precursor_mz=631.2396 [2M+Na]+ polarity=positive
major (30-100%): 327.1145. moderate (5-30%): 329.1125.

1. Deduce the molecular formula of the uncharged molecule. C16H20N2O2S
2. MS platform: Bruker timsTOF Pro 2
3. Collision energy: 20 eV
4. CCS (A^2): 251.1
